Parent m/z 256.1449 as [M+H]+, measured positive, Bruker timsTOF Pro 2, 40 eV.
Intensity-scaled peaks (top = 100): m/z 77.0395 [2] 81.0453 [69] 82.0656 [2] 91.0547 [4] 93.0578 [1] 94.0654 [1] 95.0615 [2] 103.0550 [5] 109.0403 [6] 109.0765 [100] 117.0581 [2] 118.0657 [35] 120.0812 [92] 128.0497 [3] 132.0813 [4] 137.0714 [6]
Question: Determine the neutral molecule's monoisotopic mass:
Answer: 255.1372
Question: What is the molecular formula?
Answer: C15H17N3O
Question: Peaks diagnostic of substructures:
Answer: 91.0547 = benzyl/tropylium, 77.0395 = phenyl
Question: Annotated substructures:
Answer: amide, benzene ring, pyrazole
Question: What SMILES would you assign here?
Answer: c1ccc2c(c1)N(C(=O)Cc1cnn(CC)c1)CC2
